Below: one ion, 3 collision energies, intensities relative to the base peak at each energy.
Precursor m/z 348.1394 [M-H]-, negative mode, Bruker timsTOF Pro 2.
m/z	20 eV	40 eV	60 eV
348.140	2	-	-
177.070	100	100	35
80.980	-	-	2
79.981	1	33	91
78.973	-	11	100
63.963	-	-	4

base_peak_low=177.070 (C6H13N2O2S-); base_peak_high=78.973 (HNO2S-)
Question: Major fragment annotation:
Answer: 177.070 C6H13N2O2S-, 79.981 H2NO2S-, 78.973 HNO2S-
Question: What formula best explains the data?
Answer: C17H23N3O3S
Question: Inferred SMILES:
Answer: C#CCC(NC(=O)N1CCC(CS(N)(=O)=O)CC1)c1ccccc1
Question: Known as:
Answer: N-(1-phenylbut-3-yn-1-yl)-4-(sulfamoylmethyl)piperidine-1-carboxamide
